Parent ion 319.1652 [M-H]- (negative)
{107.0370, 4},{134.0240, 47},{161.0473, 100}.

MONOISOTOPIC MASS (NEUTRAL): 320.1736. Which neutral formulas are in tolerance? C16H27F2O2P (+2.5 ppm), C17H24N2O4 (-3.5 ppm), C15H23F3N2O2 (+4.1 ppm); 12 CHNOPSFCl formulas within 5 ppm. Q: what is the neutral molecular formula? C17H24N2O4. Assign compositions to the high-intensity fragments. 161.0473 C9H7NO2-; 134.0240 C7H4NO2-; 107.0370 C6H5NO-. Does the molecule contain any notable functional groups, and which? carboxylic acid; amide; tertiary amine; benzene ring; piperidine. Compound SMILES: CCOc1ccc(NC(=O)CC(C(=O)O)N2CCCCC2)cc1. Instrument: Orbitrap ID-X. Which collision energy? NCE 60%.
